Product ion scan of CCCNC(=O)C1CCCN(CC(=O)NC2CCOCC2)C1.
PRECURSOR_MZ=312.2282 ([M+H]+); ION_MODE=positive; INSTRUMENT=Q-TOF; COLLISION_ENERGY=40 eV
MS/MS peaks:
183.150: 1000 C10H19N2O+; 124.076: 385 C7H10NO+; 140.108: 271 C8H14NO+; 98.097: 81 C6H12N+; 96.081: 75 C6H10N+; 126.092: 62 C7H12NO+; 112.076: 54 C6H10NO+; 152.071: 43 C8H10NO2+
